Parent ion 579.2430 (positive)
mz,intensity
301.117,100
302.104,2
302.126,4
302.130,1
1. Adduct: [2M+Na]+
2. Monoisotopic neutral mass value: 278.1267
3. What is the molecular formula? C14H18N2O4
4. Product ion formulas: 301.117 C14H18N2NaO4+
5. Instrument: Bruker timsTOF Pro 2
6. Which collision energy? 20 eV
7. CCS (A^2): 224.4
